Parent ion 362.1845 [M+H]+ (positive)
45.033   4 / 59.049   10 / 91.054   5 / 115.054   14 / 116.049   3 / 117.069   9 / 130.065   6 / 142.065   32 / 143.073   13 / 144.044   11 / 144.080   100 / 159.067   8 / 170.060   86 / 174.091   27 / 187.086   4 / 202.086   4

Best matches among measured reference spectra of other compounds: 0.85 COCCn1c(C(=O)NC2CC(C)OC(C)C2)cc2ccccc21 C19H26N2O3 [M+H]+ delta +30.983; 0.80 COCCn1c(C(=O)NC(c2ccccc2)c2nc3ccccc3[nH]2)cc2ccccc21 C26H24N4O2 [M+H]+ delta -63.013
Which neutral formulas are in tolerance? C14H24FN5O5 (+3.0 ppm), C14H27N5O4S (-3.2 ppm), C17H29ClFN3S (+4.8 ppm), C22H23N3O2 (-5.0 ppm); 26 CHNOPSFCl formulas within 5 ppm
Which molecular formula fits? C22H23N3O2
Diagnostic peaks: 130.065 = indolylmethyl (quinolinium)
DBE: 13
Annotated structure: N(CCc1c[nH]c2ccccc12)C(=O)c1cc2ccccc2n1CCOC
Instrument: Orbitrap ID-X
Which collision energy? 60% (normalized)
